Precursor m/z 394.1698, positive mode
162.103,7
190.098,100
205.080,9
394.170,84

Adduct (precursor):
[M+H]+
Candidate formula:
C21H23N5OS
Interpret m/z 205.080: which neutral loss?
C10H11N3O
Q: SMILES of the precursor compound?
Cc1ccccc1Cc1cnc(NC(=O)C2CCCN(c3cnccn3)C2)s1
Instrument:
Bruker timsTOF Pro 2
Which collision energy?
20 eV
Collision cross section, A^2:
193.8
